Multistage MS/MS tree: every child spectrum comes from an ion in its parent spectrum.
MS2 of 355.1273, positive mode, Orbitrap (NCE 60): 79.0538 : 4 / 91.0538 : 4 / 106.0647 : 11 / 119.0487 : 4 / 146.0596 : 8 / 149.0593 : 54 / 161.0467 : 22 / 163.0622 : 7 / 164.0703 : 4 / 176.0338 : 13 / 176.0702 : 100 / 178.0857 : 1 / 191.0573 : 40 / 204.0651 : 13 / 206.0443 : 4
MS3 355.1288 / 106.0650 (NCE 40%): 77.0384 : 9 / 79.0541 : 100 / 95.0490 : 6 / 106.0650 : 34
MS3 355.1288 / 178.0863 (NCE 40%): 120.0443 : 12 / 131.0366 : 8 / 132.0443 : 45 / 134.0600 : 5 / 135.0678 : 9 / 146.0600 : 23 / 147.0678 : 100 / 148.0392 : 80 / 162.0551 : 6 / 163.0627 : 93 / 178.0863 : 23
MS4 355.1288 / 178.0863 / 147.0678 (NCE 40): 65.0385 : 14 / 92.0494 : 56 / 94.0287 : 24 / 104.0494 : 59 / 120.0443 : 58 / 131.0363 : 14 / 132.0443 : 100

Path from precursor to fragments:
C19H19N2O5+, minus C12H11NO5 gives C7H8N+
C19H19N2O5+, minus C9H7NO3 gives C10H12NO2+, minus CH3O gives C9H9NO+
1. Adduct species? [M+H]+
2. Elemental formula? C19H18N2O5
3. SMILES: COc1ccc(OC)c2[nH]c(C(=O)NC(C(=O)O)c3ccccc3)cc12
